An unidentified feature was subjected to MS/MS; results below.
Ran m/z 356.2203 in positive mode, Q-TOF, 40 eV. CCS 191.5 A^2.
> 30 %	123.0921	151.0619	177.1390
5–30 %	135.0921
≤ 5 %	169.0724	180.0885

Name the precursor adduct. [M+H]+
Give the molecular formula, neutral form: C18H25N7O
Q: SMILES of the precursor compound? CC1(C)CN(C(=O)c2nc3n(n2)CCCN3)C1c1nccn1CC1CC1
